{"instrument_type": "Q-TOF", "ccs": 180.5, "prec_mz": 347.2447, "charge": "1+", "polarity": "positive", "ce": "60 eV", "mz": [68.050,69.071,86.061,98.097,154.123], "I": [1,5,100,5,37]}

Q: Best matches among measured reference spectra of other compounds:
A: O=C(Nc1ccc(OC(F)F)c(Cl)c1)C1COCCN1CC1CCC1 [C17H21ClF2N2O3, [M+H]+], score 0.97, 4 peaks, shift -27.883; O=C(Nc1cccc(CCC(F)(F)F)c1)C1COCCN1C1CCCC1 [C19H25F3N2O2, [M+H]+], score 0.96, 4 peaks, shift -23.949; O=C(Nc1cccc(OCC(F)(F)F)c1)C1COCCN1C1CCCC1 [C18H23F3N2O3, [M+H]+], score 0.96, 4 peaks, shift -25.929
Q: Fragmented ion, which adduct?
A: [M+H]+
Q: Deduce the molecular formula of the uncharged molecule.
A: C19H30N4O2
Q: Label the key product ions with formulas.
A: 154.123 C9H16NO+; 98.097 C6H12N+; 86.061 C4H8NO+; 69.071 C5H9+
Q: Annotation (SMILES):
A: C1(N2CCOCC2C(=O)N2CCC(Cn3cccn3)CC2)CCCC1
Q: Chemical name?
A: 4-cyclopentyl-3-{4-[(1H-pyrazol-1-yl)methyl]piperidine-1-carbonyl}morpholine
